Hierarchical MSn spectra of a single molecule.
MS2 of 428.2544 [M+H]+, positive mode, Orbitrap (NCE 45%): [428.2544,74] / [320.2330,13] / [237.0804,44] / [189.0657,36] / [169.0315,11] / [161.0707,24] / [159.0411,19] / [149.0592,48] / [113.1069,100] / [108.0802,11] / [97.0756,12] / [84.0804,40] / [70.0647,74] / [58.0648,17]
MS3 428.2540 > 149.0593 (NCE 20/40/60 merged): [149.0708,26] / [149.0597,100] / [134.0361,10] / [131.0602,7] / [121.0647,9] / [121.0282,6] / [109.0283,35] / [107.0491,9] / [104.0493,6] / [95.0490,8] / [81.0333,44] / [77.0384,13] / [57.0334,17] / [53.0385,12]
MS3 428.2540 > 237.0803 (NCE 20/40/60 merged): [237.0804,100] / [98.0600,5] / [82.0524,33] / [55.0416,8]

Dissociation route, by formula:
C24H34N3O4+ -(C15H25N3O2)-> C9H9O2+
C24H34N3O4+ -(C9H23N2O2)-> C15H11NO2+
Suggest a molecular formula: C24H33N3O4
What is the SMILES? CC1Oc2ccccc2OC1C(=O)N1CCC(OCC#CCN2CCN(C)CC2)CC1
